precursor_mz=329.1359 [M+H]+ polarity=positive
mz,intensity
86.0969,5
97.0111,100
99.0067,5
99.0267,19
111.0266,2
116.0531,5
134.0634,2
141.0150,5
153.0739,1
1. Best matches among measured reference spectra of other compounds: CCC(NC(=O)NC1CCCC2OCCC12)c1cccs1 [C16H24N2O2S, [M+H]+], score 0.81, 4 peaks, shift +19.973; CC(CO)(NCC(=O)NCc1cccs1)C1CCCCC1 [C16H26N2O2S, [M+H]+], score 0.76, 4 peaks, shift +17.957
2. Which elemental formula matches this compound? C15H24N2O2S2
3. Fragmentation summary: 116.0531 C5H10NS+, 99.0267 C5H7S+, 97.0111 C5H5S+, 86.0969 C5H12N+
4. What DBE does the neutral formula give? 5
5. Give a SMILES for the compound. CC(C)CC(NC(=O)NCC1(O)CCSC1)c1cccs1
6. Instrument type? Bruker timsTOF Pro 2
7. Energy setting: 40 eV
8. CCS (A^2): 177.8
